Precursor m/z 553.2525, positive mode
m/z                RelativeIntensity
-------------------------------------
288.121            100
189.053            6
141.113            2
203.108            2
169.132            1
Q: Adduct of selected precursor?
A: [2M+Na]+
Q: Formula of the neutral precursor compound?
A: C14H19NO4
Q: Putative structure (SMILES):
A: C(=O)(O)C(NC(=O)c1ccccc1OCC)C(C)C
Q: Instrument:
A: Bruker timsTOF Pro 2
Q: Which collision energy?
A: 20/40/60 eV combined
Q: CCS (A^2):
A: 235.0
